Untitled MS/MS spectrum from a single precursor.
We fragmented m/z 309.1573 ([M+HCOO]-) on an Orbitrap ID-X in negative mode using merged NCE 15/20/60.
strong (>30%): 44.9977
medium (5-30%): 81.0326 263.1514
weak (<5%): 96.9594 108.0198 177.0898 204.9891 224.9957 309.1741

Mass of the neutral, [M+HCOO]- basis: 309.1573 - 44.9982 = 264.1591 Da
5 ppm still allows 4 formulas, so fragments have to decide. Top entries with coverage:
C13H20N4O2 +1.8 ppm, 95%
C10H21FN4O3 -2.5 ppm, 93%
C13H28OS2 +3.6 ppm, 88%
C11H25N2O3P -4.5 ppm, 70%
Assigned: C13H20N4O2; ppm error +1.8; rings + double bonds 6.
Formulas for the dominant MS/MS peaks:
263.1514 C13H19N4O2-, loss of formic acid from the adduct (CH2O2)
81.0326 C3H3N3-, loss of C11H18NO4
The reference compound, c1(NC(=O)C2CC2(C)C)cnn(CC(=O)N(C)C)c1, has the formula C13H20N4O2.
